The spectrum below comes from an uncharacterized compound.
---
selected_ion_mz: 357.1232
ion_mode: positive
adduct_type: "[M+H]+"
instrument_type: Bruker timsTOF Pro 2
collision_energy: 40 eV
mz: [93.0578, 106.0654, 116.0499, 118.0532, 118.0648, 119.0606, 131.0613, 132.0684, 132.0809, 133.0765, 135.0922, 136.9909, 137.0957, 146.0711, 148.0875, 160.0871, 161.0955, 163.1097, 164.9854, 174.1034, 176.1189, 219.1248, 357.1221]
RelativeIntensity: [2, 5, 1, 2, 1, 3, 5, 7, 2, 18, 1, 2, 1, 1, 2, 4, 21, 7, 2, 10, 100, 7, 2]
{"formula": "C17H17ClN6O", "smiles": "CN(C)c1ccc(C2CCCN2C(=O)c2ncc(C#N)cc2Cl)nn1"}
